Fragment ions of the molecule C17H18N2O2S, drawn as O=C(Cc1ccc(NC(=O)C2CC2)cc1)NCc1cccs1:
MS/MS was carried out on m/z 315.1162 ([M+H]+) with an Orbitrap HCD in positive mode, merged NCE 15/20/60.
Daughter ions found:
large [>30%] | 97.011 [C5H5S+],202.086 [C12H12NO2+],231.112 [C13H15N2O2+]
medium [5-30%] | 69.034 [C4H5O+],106.065 [C7H8N+],132.045 [C8H6NO+],174.091 [C11H12NO+],315.114
small [<5%] | 53.039 [C4H5+],123.044,134.061 [C8H8NO+],146.097 [C10H12N+]
